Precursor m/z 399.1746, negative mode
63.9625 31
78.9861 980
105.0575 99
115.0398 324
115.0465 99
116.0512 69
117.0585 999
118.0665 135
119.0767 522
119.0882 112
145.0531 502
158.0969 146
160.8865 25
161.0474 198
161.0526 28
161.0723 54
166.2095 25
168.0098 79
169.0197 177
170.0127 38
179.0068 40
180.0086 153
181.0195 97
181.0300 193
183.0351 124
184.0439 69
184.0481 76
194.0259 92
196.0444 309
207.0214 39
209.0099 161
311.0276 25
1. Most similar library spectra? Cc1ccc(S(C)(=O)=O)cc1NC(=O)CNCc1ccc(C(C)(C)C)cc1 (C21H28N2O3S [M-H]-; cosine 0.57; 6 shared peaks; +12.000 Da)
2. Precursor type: [M-H]-
3. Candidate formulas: C22H28N2O3S (-0.5 ppm), C18H24N8OS (+6.2 ppm), C21H31Cl2FN2 (-7.4 ppm), C14H25ClN10O2 (-7.9 ppm); 106 CHNOPSFCl formulas within 10 ppm
4. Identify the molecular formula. C22H28N2O3S
5. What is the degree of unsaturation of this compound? 10
6. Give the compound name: 2-[(5-methanesulfonyl-2-methylphenyl)amino]-N-[1-(5,6,7,8-tetrahydronaphthalen-2-yl)ethyl]acetamide
7. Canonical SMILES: Cc1ccc(S(C)(=O)=O)cc1NCC(=O)NC(C)c1ccc2c(c1)CCCC2
8. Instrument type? Bruker timsTOF Pro 2
9. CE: 60 eV
10. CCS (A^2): 209.5
